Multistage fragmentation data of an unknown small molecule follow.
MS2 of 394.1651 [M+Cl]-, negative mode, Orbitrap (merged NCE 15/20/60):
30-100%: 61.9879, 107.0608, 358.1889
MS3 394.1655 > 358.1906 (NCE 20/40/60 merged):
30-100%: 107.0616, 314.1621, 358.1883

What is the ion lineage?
C18H25ClN5O3- -(ClH)-> C18H24N5O3-
1. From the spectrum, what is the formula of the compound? C18H25N5O3
2. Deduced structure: Cc1noc(C2(C)CCN(C(=O)c3n[nH]c4c3CC(C)OC4C)CC2)n1
